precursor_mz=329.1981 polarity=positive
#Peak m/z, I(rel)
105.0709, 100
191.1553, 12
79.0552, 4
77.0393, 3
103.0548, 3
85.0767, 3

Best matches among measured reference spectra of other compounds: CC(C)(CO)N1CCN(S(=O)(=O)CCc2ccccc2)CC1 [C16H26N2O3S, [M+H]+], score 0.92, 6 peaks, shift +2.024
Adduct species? [M+H]+
Neutral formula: C18H24N4O2
Fragment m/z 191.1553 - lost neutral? C6H6N2O2
Common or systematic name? N-(3,5-dimethyl-1,2-oxazol-4-yl)-4-[(3-methylphenyl)methyl]piperazine-1-carboxamide
Structure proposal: Cc1cccc(CN2CCN(C(=O)Nc3c(C)noc3C)CC2)c1
MS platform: Bruker timsTOF Pro 2
Which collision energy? 40 eV
Collision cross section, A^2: 182.9
